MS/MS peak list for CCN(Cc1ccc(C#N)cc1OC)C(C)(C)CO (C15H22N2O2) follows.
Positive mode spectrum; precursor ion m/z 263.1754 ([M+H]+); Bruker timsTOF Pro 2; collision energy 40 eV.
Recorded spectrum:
strong (>30%): 116.0497 [C8H6N+] 146.0603 [C9H8NO+]
medium (5-30%): 89.0387 [C7H5+] 118.0648 [C8H8N+]
weak (<5%): 144.0554 [C10H8O+] 134.0603 [C8H8NO+] 91.0544 [C7H7+]
